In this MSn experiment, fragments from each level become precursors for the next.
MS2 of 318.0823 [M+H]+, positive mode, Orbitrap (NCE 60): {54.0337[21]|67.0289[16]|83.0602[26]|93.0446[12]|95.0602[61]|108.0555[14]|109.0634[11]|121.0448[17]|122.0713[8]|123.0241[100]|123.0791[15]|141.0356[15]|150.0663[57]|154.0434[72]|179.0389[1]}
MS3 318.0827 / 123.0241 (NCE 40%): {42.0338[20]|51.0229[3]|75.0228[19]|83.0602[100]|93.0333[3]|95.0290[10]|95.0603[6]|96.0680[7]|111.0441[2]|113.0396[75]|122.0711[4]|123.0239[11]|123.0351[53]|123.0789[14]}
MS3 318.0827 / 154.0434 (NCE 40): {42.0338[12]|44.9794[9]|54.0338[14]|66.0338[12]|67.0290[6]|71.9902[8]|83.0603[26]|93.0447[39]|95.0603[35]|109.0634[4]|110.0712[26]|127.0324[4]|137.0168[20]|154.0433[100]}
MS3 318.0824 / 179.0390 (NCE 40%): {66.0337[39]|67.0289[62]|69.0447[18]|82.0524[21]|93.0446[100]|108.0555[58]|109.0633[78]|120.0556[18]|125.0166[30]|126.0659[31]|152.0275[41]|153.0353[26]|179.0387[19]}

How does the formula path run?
C14H13FN5OS+, minus C8H5FN2O gives C6H8N3S+
C14H13FN5OS+, minus C7H6FNO gives C7H7N4S+
{"formula": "C14H12FN5OS", "smiles": "Cc1cc(N)nc(SCc2nnc(-c3ccc(F)cc3)o2)n1"}
